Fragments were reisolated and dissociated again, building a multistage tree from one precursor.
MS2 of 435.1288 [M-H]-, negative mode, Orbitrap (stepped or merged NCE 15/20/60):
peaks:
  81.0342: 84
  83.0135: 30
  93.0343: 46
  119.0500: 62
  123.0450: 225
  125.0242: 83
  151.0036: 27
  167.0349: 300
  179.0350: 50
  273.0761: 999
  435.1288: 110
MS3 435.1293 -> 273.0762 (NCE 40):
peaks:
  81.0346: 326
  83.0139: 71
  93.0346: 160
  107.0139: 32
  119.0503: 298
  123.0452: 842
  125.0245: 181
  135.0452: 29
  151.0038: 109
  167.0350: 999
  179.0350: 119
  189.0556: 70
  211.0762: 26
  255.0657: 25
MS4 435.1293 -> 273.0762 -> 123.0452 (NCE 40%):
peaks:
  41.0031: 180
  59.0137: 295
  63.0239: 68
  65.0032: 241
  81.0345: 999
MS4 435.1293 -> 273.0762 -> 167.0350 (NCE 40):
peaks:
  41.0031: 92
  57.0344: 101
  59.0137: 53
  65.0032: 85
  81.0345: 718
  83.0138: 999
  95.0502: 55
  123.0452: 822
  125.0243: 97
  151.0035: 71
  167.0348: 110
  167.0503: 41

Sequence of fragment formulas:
C21H23O10- -(C6H10O5)-> C15H13O5- -(C8H6O3)-> C7H7O2-
C21H23O10- -(C6H10O5)-> C15H13O5- -(C7H6O)-> C8H7O4-
- Neutral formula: C21H24O10
- Pathway, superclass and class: Shikimates and Phenylpropanoids / Flavonoids
- Which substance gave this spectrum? Phlorizin
- Can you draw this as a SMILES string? O=C(CCc1ccc(O)cc1)c1c(O)cc(O)cc1OC1OC(CO)C(O)C(O)C1O
